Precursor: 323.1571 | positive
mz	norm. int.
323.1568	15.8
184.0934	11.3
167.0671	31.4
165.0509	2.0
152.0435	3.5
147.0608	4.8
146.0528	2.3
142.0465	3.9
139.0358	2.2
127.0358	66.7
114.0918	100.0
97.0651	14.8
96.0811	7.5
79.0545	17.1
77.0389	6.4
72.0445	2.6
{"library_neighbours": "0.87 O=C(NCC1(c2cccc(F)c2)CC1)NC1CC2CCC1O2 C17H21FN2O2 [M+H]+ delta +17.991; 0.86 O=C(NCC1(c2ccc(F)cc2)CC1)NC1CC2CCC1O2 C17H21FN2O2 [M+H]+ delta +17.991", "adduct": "[M+H]+", "formula": "C17H20F2N2O2", "precursor_ion": "C17H21F2N2O2+", "diagnostic_ions": "77.0389 = phenyl", "smiles": "c1cc(F)c(C(NC(=O)NC2CC3CCC2O3)C2CC2)cc1F", "name": "1-[cyclopropyl(2,5-difluorophenyl)methyl]-3-{7-oxabicyclo[2.2.1]heptan-2-yl}urea", "instrument": "Bruker timsTOF Pro 2", "collision_energy": "20/40/60 eV combined", "ccs": "174.1"}
